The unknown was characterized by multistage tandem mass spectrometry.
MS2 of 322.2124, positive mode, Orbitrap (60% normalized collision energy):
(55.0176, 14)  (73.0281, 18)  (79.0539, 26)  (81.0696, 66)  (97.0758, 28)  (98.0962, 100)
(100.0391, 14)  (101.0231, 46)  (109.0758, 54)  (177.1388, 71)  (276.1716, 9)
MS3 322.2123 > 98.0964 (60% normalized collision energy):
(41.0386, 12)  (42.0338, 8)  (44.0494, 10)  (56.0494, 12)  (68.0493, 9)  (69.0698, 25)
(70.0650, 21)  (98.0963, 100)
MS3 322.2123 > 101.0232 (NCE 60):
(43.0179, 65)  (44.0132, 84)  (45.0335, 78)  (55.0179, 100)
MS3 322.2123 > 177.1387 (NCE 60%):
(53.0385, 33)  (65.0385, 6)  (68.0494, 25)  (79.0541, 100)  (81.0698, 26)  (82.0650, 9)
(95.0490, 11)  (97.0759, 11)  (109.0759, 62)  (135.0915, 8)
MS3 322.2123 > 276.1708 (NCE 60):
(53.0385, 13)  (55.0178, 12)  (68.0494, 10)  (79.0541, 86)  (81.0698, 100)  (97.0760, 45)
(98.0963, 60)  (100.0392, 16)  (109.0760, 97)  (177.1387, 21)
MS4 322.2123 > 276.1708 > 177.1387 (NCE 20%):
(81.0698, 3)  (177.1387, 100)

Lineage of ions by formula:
C17H28N3O3+ -(C11H16N2O3)-> C6H12N+
C17H28N3O3+ -(C13H23N3)-> C4H5O3+
C17H28N3O3+ -(C6H11NO3)-> C11H17N2+
C17H28N3O3+ -(C2H6O)-> C15H22N3O2+ -(C4H5NO2)-> C11H17N2+
Question: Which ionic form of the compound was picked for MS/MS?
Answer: [M+H]+
Question: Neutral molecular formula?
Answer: C17H27N3O3
Question: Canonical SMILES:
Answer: O=C(CCC(=O)N1CCC(Cn2nc(C)cc2C)CC1)OCC
